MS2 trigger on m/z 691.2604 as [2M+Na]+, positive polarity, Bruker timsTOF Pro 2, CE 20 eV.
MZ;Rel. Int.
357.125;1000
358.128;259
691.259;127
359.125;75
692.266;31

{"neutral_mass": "334.1351", "formula": "C17H22N2O3S"}
